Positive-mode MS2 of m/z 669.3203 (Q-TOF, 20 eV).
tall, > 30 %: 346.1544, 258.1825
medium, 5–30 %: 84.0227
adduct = [2M+Na]+
formula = C16H25N3O2S
groups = amide
smiles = CCOC1CC(N(C)C(=O)c2snnc2CC)C12CCCC2
